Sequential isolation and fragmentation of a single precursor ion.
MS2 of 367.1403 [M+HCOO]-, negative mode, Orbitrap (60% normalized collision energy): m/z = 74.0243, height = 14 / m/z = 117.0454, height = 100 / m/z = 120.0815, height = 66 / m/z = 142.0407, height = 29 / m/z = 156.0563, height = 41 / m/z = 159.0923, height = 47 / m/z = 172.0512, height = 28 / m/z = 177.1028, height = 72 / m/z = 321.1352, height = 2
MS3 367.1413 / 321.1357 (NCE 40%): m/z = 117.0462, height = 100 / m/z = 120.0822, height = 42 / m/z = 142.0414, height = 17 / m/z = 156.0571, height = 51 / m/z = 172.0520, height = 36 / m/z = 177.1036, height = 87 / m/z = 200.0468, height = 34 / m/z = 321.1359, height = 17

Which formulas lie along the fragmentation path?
C19H19N4O4-, minus CH2O2 gives C18H17N4O2-
Question: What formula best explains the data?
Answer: C18H18N4O2
Question: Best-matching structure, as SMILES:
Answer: Cc1cccc(C)c1NC(=O)CNC(=O)c1ccc2[nH]ncc2c1
